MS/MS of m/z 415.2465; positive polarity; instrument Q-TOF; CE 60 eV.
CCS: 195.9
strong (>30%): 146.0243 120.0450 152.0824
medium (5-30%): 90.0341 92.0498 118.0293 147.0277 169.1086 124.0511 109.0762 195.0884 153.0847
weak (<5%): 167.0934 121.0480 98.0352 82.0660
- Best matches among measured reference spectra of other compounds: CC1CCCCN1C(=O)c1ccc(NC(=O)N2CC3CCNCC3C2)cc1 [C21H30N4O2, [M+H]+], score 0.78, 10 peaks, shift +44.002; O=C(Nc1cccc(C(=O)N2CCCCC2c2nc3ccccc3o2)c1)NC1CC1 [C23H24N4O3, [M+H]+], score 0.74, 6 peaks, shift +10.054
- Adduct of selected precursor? [M+H]+
- MolecularFormula: C21H30N6O3
- Label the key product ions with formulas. 152.0824 C7H10N3O+, 146.0243 C8H4NO2+, 120.0450 C7H6NO+
- What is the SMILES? CCCN(CCC)C(=O)c1ccc(NC(=O)N2CCC(c3nc(=O)[nH][nH]3)CC2)cc1
- Which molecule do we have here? N-[4-(dipropylcarbamoyl)phenyl]-4-(5-oxo-2,5-dihydro-1H-1,2,4-triazol-3-yl)piperidine-1-carboxamide
